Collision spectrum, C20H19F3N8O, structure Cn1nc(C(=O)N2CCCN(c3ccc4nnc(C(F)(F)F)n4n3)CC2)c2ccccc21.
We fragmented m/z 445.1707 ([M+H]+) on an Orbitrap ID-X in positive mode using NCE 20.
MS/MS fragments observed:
- Abundant: 445.1703 [C20H20F3N8O+], 159.0551 [C9H7N2O+]
- Less abundant: 425.1643 [C20H19F2N8O+], 405.1582 [C20H18FN8O+]
- Low abundance: 177.0657
